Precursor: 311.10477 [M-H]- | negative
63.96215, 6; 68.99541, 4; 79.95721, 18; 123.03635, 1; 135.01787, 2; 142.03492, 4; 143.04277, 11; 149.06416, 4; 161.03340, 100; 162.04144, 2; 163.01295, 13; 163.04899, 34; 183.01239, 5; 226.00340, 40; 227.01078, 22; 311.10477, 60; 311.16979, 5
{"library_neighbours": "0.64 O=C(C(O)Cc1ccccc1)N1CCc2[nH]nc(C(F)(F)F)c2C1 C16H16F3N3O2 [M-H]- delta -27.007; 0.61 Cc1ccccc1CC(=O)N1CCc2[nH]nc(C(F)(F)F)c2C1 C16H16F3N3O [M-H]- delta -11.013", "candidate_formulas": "C12H19F3N2O2S (+0.4 ppm), C9H18ClFN6O3 (+2.4 ppm), C15H21FN2S2 (-3.1 ppm), C15H13FN6O (-4.6 ppm); 23 CHNOPSFCl formulas within 5 ppm", "formula": "C12H19F3N2O2S", "fragments": "226.00340 C6H5F3N2O2S-, 163.04899 C6H6F3N2-, 161.03340 C6H4F3N2-", "groups": "sulfone, pyrazole, trifluoromethyl", "smiles": "CC(C)C(C)(C)S(=O)(=O)Cc1cc(C(F)(F)F)nn1C", "instrument": "Orbitrap ID-X", "collision_energy": "merged NCE 20/30/60"}
